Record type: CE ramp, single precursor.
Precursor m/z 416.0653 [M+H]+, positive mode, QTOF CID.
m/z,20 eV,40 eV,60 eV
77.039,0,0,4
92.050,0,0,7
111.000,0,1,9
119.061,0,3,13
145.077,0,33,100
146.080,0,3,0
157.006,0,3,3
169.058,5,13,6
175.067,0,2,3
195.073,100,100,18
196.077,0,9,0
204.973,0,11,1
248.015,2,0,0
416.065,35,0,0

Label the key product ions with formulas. 204.973 C7H6ClO3S+, 195.073 C10H9F2N2+, 169.058 C8H7F2N2+. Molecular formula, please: C17H16ClF2N3O3S. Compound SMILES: COc1cc(Cl)ccc1S(=O)(=O)NC(C)c1nc2ccccc2n1C(F)F.
